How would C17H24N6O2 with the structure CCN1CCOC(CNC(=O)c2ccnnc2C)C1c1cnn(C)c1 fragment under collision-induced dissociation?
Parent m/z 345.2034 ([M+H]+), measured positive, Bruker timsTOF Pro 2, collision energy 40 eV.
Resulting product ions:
INTENSE at m/z 121.077 [C7H9N2+],95.061 [C5H7N2+],109.077 [C6H9N2+],121.040 [C6H5N2O+],137.072 [C7H9N2O+],72.082 [C4H10N+].
MODERATE at m/z 126.092 [C7H12NO+],125.072 [C6H9N2O+],150.067 [C7H8N3O+],208.145 [C11H18N3O+],138.067 [C6H8N3O+],274.130 [C13H16N5O2+].
Collision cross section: 188.1
